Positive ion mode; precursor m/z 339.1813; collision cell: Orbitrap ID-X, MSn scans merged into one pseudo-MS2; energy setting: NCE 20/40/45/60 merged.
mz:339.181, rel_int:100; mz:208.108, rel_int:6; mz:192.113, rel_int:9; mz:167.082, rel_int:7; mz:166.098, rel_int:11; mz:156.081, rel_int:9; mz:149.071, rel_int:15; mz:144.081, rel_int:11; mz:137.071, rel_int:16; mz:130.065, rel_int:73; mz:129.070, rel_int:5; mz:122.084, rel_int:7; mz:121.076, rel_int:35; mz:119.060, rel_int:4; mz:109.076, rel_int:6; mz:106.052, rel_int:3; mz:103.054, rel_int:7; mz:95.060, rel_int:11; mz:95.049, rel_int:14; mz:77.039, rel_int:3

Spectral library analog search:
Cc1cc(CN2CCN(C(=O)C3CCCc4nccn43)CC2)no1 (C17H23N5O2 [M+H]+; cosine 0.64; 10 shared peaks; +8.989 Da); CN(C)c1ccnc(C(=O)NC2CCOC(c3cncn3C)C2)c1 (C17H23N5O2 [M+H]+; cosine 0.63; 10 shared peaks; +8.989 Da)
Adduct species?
[M+H]+
Assigned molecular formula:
C19H22N4O2
Assigned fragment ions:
166.098 C8H12N3O+; 149.071 C8H9N2O+; 137.071 C7H9N2O+; 130.065 C9H8N+; 121.076 C7H9N2+
Inferred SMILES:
O=C(NC(CO)Cc1c[nH]c2ccccc12)C1CCc2nccn2C1
